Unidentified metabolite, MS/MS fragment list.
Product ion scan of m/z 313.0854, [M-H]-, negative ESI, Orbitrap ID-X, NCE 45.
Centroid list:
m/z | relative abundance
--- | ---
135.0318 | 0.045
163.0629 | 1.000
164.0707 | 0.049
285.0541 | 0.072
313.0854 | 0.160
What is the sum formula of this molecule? C13H18N2O5S. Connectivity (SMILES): CCOC(=O)c1ccc(NS(=O)(=O)N2CCOCC2)cc1.
